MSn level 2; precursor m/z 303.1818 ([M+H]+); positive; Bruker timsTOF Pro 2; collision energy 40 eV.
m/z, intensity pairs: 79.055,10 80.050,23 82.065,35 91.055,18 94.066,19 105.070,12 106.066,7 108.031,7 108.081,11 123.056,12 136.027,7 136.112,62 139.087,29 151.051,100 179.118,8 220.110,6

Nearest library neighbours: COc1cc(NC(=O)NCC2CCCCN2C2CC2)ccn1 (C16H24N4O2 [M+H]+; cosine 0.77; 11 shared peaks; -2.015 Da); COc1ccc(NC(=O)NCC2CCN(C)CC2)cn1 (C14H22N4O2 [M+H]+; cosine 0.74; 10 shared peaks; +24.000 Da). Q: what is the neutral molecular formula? C16H22N4O2. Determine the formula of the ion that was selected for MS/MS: C16H23N4O2+. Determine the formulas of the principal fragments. 151.051 C7H7N2O2+; 139.087 C7H11N2O+; 136.112 C9H14N+; 105.070 C8H9+; 94.066 C6H8N+; 91.055 C7H7+; 82.065 C5H8N+; 80.050 C5H6N+. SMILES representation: C#CCCN1CCC(NC(=O)Nc2ccc(OC)nc2)CC1. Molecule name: 1-[1-(but-3-yn-1-yl)piperidin-4-yl]-3-(6-methoxypyridin-3-yl)urea.
